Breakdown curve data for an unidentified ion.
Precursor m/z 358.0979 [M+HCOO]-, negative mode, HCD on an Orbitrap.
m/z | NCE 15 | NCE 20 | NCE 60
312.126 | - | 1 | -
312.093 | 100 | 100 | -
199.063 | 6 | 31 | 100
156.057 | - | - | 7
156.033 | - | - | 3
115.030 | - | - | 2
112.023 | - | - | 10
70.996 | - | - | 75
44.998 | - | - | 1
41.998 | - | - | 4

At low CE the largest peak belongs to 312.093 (C15H14N5OS-); by high CE, 199.063 (C10H7N4O-) is largest.
{"fragments": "312.093 C15H14N5OS-; 199.063 C10H7N4O-", "formula": "C15H15N5OS", "smiles": "c1cc(NC(=O)c2sc(C)nc2C)cc(-c2n[nH]c(C)n2)c1"}
